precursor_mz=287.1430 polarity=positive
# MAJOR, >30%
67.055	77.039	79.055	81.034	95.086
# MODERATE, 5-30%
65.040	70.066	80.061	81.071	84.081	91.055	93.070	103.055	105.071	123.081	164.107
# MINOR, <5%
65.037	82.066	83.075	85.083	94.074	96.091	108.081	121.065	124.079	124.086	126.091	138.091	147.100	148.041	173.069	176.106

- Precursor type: [M+H]+
- Neutral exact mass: 286.1351
- Possible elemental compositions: C13H20ClFN4 (-1.1 ppm), C13H22N2O3S (+2.1 ppm), C13H25ClF2S (+8.3 ppm); 27 CHNOPSFCl formulas within 10 ppm
- Give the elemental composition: C13H22N2O3S
- Best-matching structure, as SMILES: NS(=O)(=O)CC1CCCN1C(=O)C1C2CCCCC21
- MS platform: Bruker timsTOF Pro 2
- Which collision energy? 60 eV
